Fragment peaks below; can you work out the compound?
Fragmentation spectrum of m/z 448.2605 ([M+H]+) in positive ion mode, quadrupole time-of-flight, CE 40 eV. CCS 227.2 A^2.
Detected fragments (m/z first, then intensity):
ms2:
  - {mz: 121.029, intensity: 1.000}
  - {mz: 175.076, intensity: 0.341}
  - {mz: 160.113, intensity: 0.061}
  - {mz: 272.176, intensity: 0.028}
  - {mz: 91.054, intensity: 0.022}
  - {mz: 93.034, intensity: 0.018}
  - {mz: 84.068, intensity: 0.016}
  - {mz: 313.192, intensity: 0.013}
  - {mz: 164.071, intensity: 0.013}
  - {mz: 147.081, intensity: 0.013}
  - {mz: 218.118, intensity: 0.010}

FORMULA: C27H33N3O3
SMILES: O=C(c1ccc(OCC2CC2)cc1)N1CCN(C2CCCN(Cc3ccccc3)C2=O)CC1
NAME: 1-benzyl-3-{4-[4-(cyclopropylmethoxy)benzoyl]piperazin-1-yl}piperidin-2-one
